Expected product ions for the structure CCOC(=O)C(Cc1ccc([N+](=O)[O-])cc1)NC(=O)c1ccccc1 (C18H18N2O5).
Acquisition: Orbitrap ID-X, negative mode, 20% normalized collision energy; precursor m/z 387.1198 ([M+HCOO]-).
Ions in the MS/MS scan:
{"mz_array": [136.040, 341.112, 295.071, 44.998],
 "intensity_array": [100, 24, 5, 5],
 "ion": ["C7H6NO2-", "", "C16H11N2O4-", "CHO2-"]}
